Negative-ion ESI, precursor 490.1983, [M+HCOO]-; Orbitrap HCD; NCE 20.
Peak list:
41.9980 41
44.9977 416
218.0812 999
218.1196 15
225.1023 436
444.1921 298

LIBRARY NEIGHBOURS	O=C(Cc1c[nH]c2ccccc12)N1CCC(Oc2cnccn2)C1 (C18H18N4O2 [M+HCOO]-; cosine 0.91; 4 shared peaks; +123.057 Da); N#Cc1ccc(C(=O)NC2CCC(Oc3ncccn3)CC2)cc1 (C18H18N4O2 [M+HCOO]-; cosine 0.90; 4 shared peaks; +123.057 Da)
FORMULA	C26H27N3O4
FRAGMENTS	444.1921 C26H26N3O4-; 225.1023 C14H13N2O-; 218.0812 C12H12NO3-
NEUTRAL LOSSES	CH2O2 (formic acid from the adduct) to 444.1921
SMILES	COc1ccc(N2CC(NC(=O)NC(c3ccccc3)c3ccccc3)CC2=O)cc1OC
